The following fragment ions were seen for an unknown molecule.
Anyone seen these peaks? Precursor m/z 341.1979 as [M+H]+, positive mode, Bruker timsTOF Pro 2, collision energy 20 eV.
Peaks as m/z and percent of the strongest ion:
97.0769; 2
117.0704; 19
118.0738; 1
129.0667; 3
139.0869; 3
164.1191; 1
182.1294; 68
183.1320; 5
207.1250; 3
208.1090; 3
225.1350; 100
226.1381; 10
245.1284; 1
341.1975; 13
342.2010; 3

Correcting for [M+H]+, the parent compound comes out at 341.1979 - 1.0073 = 340.1906 Da.
For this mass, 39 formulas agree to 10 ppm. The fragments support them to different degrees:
C16H25FN4O3 -1.3 ppm, 96%
C19H24N4O2 +2.1 ppm, 96%
C17H29N2O3P -2.8 ppm, 98%
C18H29ClN2O2 -3.3 ppm, 96%
Spectrum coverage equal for C19H24N4O2 and C17H29N2O3P. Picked C19H24N4O2, +2.1 ppm, RDBE 10.
Taking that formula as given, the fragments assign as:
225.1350 C10H17N4O2+, loss of C9H8
208.1090 C10H14N3O2+, loss of C9H11N
182.1294 C9H16N3O+, loss of C10H9NO
139.0869 C7H11N2O+, loss of C12H14N2O
129.0667 C5H9N2O2+, loss of C14H16N2
117.0704 C9H9+, loss of C10H16N4O2
Each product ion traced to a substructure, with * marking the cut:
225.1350 *NC(=O)N1CCOC(c2cnn(CC)c2)C1
208.1090 *C(=O)N1CCOC(c2cnn(CC)c2)C1
182.1294 *N1CCOC(c2cnn(CC)c2)C1
129.0667 *NC(=O)N1CCOC(*)C1
This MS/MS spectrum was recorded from CCn1cc(C2CN(C(=O)NC3CCc4ccccc43)CCO2)cn1, which has the formula C19H24N4O2.
